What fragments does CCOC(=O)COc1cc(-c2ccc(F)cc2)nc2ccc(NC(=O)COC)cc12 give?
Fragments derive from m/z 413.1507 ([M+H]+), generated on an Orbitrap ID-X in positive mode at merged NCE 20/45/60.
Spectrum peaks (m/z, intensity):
413.1506 100
385.1191 51
267.0928 43
325.0982 26
327.1139 24
295.0878 18
266.0850 10
239.0741 9
311.0829 9
283.0877 7
353.1293 7
326.1059 5
254.0847 4
271.0637 4
265.0770 3
